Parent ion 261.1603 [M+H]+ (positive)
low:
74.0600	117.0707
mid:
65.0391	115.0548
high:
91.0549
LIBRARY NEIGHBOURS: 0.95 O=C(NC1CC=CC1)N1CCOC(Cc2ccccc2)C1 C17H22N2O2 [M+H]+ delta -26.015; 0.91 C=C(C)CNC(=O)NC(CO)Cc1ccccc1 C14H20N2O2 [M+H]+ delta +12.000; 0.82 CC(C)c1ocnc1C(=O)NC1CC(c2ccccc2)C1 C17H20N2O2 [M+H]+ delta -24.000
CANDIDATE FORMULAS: C8H20N8S (-0.5 ppm), C15H20N2O2 (+2.1 ppm), C14H25ClO2 (-4.9 ppm), C10H21ClN6 (+5.4 ppm); 8 CHNOPSFCl formulas within 10 ppm
FORMULA: C15H20N2O2
PRECURSOR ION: C15H21N2O2+
RDBE: 7
SMILES: C=CCNC(=O)N1CCOC(Cc2ccccc2)C1
INSTRUMENT: Bruker timsTOF Pro 2
COLLISION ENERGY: 60 eV
CCS: 159.3
